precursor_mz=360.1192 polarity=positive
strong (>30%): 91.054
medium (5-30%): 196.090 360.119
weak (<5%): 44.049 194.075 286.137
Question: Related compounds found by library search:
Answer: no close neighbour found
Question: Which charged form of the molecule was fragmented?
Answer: [M+H]+
Question: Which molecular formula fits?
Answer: C18H21N3OS2
Question: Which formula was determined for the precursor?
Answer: C18H22N3OS2+
Question: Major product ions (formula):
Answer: 196.090 C9H14N3S+, 91.054 C7H7+
Question: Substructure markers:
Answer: 91.054 = benzyl/tropylium
Question: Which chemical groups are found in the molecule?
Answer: amide; thioether; benzene ring; pyrrolidine; thiazole
Question: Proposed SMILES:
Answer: c1cccc(CSCC(=O)N2CC3CN(c4nccs4)CC3C2)c1
Question: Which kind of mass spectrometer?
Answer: Orbitrap ID-X
Question: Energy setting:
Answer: NCE 45
